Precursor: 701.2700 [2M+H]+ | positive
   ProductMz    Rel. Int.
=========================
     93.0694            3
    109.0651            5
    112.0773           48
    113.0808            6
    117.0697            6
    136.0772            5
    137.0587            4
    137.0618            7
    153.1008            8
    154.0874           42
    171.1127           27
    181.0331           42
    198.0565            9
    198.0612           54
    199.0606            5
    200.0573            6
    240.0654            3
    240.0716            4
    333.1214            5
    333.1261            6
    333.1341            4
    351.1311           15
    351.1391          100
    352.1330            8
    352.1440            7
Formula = C17H22N2O4S
Smiles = O=C1CCCCC(CC(=O)NC2CCS(=O)(=O)c3ccccc32)N1
Instrument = Bruker timsTOF Pro 2
Collision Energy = 60 eV
Ccs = 244.5
